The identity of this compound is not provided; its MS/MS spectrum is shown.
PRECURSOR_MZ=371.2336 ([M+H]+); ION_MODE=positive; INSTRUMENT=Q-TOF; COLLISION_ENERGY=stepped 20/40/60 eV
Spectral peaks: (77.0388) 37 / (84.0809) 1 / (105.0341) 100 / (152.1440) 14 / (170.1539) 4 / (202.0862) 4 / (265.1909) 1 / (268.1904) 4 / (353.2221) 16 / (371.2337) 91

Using [M+H]+, the arithmetic 371.2336 - 1.0073 gives 370.2263 Da for M.
Formula: C22H30N2O3, +1.8 ppm, RDBE 9 (one of 43 candidates at 10 ppm).
Explaining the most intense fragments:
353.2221 C22H29N2O2+, loss of water (H2O)
202.0862 C12H12NO2+, loss of C10H19NO
170.1539 C10H20NO+, loss of C12H11NO2
152.1440 C10H18N+, loss of C12H13NO3
105.0341 C7H5O+, loss of C15H26N2O2; benzoyl
77.0388 C6H5+, loss of C16H26N2O3; phenyl
The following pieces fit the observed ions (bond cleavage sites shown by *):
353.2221 *C1CCN(C(=O)C2CCN(C(=O)c3ccccc3)C2)CC1C1CCCC1
202.0862 *C(=O)C1CCN(C(=O)c2ccccc2)C1
170.1539 *N1CCC(O)C(C2CCCC2)C1
152.1440 *C1CCN(*)CC1C1CCCC1
The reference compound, O=C(c1ccccc1)N1CCC(C(=O)N2CCC(O)C(C3CCCC3)C2)C1, has the formula C22H30N2O3.
